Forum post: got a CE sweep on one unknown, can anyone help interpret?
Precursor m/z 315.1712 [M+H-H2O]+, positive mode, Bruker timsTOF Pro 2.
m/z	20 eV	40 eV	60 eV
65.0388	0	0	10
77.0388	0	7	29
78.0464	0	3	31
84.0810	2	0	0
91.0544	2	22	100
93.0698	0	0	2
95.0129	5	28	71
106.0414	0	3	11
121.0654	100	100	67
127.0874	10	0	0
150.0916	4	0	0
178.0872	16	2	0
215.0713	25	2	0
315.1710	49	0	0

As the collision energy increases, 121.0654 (C8H9O+) gives way to 91.0544 (C7H7+) as the dominant ion.
Peak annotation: 178.0872 C10H12NO2+, 121.0654 C8H9O+, 106.0414 C7H6O+, 95.0129 C5H3O2+, 91.0544 C7H7+, 78.0464 C6H6+, 77.0388 C6H5+. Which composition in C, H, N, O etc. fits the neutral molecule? C18H24N2O4. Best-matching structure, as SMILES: O=C(C1COCCO1)N1CCN(Cc2ccc3c(c2)CCO3)CC1.
